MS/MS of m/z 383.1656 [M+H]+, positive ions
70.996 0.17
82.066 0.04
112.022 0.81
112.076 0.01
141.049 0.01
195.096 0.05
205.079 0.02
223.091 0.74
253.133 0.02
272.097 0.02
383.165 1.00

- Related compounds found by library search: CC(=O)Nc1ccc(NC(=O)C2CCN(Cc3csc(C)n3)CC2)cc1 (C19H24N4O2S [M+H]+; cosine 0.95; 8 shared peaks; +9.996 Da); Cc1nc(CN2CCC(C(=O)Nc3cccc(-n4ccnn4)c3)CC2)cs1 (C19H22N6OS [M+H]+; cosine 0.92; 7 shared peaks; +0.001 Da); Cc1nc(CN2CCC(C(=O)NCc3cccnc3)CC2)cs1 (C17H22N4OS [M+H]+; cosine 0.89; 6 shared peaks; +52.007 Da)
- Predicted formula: C19H22N6OS
- Give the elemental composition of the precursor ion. C19H23N6OS+
- Annotate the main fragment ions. 223.091 C11H15N2OS+, 195.096 C10H15N2S+, 112.022 C5H6NS+, 82.066 C5H8N+
- From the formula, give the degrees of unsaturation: 12
- In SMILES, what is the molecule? Cc1nc(CN2CCC(C(=O)Nc3ccc(-n4nccn4)cc3)CC2)cs1
- MS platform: Bruker timsTOF Pro 2
- Energy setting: 20/40/60 eV combined
- Collision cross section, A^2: 197.6
